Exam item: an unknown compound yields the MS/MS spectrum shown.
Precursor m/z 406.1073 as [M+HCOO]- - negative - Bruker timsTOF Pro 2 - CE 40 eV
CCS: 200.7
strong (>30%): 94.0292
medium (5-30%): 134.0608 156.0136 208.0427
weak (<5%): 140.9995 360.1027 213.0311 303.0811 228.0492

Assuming [M+HCOO]-, what neutral mass results? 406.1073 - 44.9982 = 361.1091 Da.
Candidate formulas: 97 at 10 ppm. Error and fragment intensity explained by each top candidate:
C18H12FN7O +1.0 ppm, 100%
C17H19N3O4S -1.5 ppm, 100%
C15H13F2N7O2 -2.2 ppm, 100%
C18H20NO5P +3.3 ppm, 100%
Both C17H19N3O4S and C18H12FN7O annotate the same product ions, yet the formula is C17H19N3O4S (-1.5 ppm, RDBE 10).
The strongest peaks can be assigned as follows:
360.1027 C17H18N3O4S-, loss of formic acid from the adduct (CH2O2)
208.0427 C10H10NO2S-, loss of C8H10N2O4
156.0136 C6H6NO2S-, loss of C12H14N2O4
134.0608 C8H8NO-, loss of C10H12N2O5S
94.0292 C5H4NO-, loss of C13H16N2O5S
Output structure CNC(=O)c1ccc(S(=O)(=O)N2CCC(Oc3cccnc3)C2)cc1, formula C17H19N3O4S.
